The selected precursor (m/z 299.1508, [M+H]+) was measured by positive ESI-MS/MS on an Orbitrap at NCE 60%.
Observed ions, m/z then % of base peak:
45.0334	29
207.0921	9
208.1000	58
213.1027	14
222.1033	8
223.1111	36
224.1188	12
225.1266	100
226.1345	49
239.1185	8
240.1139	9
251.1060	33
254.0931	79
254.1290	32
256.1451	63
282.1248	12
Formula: C16H18N4O2
Smiles: COCc1cncc(-c2cnc3c(c2)CCCN3C(N)=O)c1
